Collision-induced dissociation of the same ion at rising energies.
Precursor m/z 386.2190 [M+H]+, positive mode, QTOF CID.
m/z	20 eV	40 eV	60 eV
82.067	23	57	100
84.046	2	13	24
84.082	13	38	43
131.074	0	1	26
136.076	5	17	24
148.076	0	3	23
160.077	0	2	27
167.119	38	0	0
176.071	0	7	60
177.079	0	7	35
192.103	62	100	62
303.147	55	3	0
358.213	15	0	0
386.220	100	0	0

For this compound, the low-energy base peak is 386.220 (C20H28N5O3+) and the high-energy base peak is 82.067 (C5H8N+).
fragments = 303.147 C15H19N4O3+, 192.103 C11H14NO2+, 177.079 C8H9N4O+, 176.071 C10H10NO2+, 160.077 C10H10NO+, 148.076 C9H10NO+, 136.076 C8H10NO+, 131.074 C9H9N+
formula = C20H27N5O3
name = 6,7-dimethoxy-2-[5-methyl-1-(piperidin-4-yl)-1H-1,2,3-triazole-4-carbonyl]-1,2,3,4-tetrahydroisoquinoline
smiles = COc1cc2c(cc1OC)CN(C(=O)c1nnn(C3CCNCC3)c1C)CC2
